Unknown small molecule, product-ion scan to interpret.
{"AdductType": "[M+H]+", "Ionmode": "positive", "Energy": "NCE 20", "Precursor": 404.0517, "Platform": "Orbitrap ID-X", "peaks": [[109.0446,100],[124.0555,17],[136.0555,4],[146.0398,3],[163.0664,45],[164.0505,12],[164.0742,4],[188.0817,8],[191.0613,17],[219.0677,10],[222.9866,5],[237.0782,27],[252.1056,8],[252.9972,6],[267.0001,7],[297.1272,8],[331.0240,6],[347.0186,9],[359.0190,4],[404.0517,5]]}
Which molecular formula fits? C17H15BrFN5O. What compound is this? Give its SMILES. c1cc(F)ccc1Cn1nnc(C(=O)Nc2ccc(C)cc2Br)c1N.
